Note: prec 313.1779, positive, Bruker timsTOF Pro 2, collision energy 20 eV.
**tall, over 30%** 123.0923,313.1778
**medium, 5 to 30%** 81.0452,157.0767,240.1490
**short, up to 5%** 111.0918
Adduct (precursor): [M+H]+
Mass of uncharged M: 312.1699
Report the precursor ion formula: C16H21N6O+
Which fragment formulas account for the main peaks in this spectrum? 157.0767 C10H9N2+; 123.0923 C7H11N2+; 111.0918 C6H11N2+; 81.0452 C4H5N2+
Give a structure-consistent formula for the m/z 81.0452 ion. C4H5N2+
Loss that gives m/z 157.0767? C6H12N4O
Suggest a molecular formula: C16H20N6O
From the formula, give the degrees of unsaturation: 10
Please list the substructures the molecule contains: alcohol, aniline nitrogen, benzene ring, pyrazole
Exam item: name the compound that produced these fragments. {1-[4-({[1-(propan-2-yl)-1H-pyrazol-4-yl]methyl}amino)phenyl]-1H-1,2,3-triazol-4-yl}methanol
Inferred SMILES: CC(C)n1cc(CNc2ccc(-n3cc(CO)nn3)cc2)cn1
